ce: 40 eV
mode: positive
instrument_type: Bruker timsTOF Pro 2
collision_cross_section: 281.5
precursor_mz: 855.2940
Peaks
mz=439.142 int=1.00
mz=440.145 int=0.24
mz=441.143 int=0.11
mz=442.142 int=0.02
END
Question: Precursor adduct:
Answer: [2M+Na]+
Question: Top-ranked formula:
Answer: C20H24N4O4S
